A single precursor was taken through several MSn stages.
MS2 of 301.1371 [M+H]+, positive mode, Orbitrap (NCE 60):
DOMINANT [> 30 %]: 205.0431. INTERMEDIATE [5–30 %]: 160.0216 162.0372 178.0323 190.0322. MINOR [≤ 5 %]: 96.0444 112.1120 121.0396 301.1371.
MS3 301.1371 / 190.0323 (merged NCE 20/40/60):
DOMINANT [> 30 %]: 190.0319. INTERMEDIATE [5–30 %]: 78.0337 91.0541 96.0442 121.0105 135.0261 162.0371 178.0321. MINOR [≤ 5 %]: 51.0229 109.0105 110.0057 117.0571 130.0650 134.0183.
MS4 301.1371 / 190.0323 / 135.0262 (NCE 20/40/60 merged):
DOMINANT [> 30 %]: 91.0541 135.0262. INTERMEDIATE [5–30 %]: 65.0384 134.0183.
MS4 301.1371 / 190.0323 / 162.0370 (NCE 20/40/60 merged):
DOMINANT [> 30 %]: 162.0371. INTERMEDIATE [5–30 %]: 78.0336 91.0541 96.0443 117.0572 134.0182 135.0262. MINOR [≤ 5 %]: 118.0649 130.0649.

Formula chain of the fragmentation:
C17H21N2OS+, minus C7H13N gives C10H8NOS+, minus C2HNO gives C8H7S+
C17H21N2OS+, minus C7H13N gives C10H8NOS+, minus CO gives C9H8NS+
{"formula": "C17H20N2OS", "smiles": "O=C(NC1CCCCCC1)c1ccc(-c2ccsc2)nc1"}
